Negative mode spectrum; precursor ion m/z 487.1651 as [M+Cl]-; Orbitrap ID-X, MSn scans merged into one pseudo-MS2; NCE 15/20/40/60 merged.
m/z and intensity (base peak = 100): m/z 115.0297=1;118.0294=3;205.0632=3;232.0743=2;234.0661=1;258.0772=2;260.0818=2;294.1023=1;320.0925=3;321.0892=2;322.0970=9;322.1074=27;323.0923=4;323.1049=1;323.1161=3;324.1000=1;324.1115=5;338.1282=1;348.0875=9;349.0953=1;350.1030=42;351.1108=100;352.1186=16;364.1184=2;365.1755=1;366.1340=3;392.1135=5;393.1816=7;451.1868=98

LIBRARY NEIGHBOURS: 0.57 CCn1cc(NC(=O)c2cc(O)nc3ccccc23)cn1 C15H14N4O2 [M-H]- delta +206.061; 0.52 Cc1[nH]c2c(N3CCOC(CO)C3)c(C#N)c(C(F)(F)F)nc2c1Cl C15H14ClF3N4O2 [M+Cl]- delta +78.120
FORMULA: C26H24N6O2
PRECURSOR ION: C26H24ClN6O2-
FRAGMENTS: 451.1868 C26H23N6O2-, 393.1816 C24H21N6-, 350.1030 C21H12N5O-
CLASS: Diazanaphthalenes / Benzodiazines
SMILES: CC(C)NC(=O)COc1cccc(-c2nc(Nc3ccc4[nH]ncc4c3)c3ccccc3n2)c1
